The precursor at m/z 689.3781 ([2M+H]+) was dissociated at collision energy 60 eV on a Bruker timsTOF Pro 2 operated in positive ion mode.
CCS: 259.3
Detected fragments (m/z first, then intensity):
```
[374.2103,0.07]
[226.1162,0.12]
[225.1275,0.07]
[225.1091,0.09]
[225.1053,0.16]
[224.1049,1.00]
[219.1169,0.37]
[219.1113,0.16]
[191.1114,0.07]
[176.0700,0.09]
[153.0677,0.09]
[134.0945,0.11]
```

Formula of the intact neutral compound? C18H24N4O3. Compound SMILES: Cc1cccc(NC(=O)CN(C)C(=O)c2cc(CN(C)C)on2)c1C.
